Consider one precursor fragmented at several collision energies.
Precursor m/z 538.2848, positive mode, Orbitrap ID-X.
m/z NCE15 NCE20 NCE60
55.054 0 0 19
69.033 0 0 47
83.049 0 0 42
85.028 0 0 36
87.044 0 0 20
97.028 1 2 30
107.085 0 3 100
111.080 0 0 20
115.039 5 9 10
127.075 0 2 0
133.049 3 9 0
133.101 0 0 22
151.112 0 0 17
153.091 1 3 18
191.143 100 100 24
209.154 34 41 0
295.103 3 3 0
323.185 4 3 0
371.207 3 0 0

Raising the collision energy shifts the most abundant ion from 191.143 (C13H19O+) to 107.085 (C8H11+).
{"adduct": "[M+NH4]+", "fragments": "209.154 C13H21O2+; 191.143 C13H19O+; 153.091 C9H13O2+; 151.112 C10H15O+; 133.101 C10H13+; 111.080 C7H11O+; 107.085 C8H11+; 97.028 C5H5O2+", "formula": "C24H40O12", "np_class": "Terpenoids > Apocarotenoids > Megastigmanes", "smiles": "CC(C=CC1(O)C(C)CC(=O)CC1(C)C)OC1OC(COC2OCC(O)C(O)C2O)C(O)C(O)C1O", "reported_from": "Alangium platanifolium"}
